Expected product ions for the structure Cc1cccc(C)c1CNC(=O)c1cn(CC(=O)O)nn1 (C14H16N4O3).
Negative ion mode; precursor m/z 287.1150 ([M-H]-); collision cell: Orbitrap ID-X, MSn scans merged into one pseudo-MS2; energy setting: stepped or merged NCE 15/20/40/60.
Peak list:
40.0191[166]; 41.9983[1000]; 54.0347[179]; 95.0250[135]; 97.0406[928]; 105.0710[136]; 186.0922[899]; 215.1184[914]
